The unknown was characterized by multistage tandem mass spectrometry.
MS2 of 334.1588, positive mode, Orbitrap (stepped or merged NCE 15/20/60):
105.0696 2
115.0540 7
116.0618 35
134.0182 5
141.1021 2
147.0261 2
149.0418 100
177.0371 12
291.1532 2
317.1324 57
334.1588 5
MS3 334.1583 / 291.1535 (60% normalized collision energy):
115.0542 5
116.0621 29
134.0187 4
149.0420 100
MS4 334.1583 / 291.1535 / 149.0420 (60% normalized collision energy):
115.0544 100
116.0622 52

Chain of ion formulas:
C17H24N3O2S+, minus CHNO gives C16H23N2OS+, minus C7H14N2O gives C9H9S+
Adduct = [M+H]+
Formula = C17H23N3O2S
Smiles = NC(=O)NCC1CCCN(C(=O)C2CCSc3ccccc32)C1
